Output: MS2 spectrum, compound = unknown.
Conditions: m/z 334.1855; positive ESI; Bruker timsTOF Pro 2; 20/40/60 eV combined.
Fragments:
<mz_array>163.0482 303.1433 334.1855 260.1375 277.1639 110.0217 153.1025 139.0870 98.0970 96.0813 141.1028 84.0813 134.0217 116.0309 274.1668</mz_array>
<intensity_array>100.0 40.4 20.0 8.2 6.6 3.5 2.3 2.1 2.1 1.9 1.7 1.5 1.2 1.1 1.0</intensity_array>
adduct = [M+H]+
formula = C14H22F3N5O
smiles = CNC(=O)NCC1CCCCN1Cc1cc(C(F)(F)F)nn1C
name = 3-methyl-1-[(1-{[1-methyl-3-(trifluoromethyl)-1H-pyrazol-5-yl]methyl}piperidin-2-yl)methyl]urea
